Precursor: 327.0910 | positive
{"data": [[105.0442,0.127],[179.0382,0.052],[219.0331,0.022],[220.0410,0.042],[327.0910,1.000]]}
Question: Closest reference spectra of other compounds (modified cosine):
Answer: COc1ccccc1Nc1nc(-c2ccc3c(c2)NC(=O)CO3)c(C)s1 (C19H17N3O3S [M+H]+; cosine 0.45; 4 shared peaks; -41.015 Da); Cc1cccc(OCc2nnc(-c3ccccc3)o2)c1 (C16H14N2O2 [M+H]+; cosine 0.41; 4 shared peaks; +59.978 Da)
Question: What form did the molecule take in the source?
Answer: [M+H-H2O]+
Question: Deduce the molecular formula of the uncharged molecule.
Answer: C16H16N4O3S
Question: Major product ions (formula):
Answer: 220.0410 C9H8N4OS+; 179.0382 C7H7N4S+; 105.0442 C6H5N2+
Question: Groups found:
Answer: amide, benzene ring, pyridine
Question: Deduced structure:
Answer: Cc1cccc(OCC(=O)NC(=S)NNC(=O)c2ccncc2)c1
Question: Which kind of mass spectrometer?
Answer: Orbitrap ID-X
Question: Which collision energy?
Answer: NCE 20
